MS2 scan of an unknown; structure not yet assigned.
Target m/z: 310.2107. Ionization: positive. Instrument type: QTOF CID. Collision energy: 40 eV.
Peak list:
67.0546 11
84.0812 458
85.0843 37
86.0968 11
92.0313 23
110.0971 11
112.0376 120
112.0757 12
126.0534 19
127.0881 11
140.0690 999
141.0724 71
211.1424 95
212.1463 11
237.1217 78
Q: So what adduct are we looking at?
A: [M+H]+
Q: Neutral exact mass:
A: 309.2028
Q: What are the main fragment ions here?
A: 237.1217 C10H16F3N2O+, 211.1424 C9H18F3N2+, 140.0690 C5H9F3N+, 112.0376 C3H5F3N+, 84.0812 C5H10N+
Q: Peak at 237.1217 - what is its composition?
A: C10H16F3N2O+
Q: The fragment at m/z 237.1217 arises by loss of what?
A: C4H11N
Q: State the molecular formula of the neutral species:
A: C14H26F3N3O
Q: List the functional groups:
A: tertiary amine, urea, pyrrolidine, trifluoromethyl
Q: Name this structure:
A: N-tert-butyl-3-{[ethyl(2,2,2-trifluoroethyl)amino]methyl}pyrrolidine-1-carboxamide
Q: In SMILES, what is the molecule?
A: CCN(CC1CCN(C(=O)NC(C)(C)C)C1)CC(F)(F)F
